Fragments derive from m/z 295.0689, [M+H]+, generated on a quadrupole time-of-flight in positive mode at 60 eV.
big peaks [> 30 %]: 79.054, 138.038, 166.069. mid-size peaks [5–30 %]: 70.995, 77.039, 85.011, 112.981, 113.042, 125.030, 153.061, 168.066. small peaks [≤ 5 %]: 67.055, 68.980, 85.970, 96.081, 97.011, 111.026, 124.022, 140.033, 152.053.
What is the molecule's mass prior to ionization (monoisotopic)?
294.0609
The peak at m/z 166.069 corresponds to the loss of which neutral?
C3H3N3OS
Elemental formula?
C12H14N4OS2
SMILES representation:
O=C(NCCc1nc2c(s1)CCCC2)c1cnsn1
